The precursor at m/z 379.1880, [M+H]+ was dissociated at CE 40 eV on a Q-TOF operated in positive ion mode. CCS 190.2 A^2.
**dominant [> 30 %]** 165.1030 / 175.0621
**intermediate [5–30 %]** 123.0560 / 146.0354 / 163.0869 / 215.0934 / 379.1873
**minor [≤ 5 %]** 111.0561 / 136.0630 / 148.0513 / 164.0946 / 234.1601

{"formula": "C20H22N6O2", "smiles": "O=C(c1ccc2nncn2c1)N1CCC(Oc2cccnc2N2CCCC2)C1"}
